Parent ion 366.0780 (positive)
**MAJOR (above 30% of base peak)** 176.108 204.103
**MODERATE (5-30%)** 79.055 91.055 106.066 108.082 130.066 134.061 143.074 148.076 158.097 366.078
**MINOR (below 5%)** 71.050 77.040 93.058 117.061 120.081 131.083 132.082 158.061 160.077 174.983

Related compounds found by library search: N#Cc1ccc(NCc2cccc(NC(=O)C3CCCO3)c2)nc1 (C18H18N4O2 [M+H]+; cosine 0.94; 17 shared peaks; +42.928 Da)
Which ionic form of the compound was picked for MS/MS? [M+H]+
Formula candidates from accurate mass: C17H17Cl2N3O2 (+2.6 ppm), C13H15N7O2S2 (-5.9 ppm), C19H13FN3O2P (-6.1 ppm), C22H17Cl2N (-8.4 ppm), C24H12FNS (+9.0 ppm); 130 CHNOPSFCl formulas within 10 ppm
What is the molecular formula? C17H17Cl2N3O2
Major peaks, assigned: 204.103 C12H14NO2+, 176.108 C11H14NO+, 106.066 C7H8N+
Translate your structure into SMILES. O=C(Nc1cccc(CNc2ncc(Cl)cc2Cl)c1)C1CCCO1
Instrument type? Bruker timsTOF Pro 2
Energy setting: 20/40/60 eV combined
CCS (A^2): 183.2
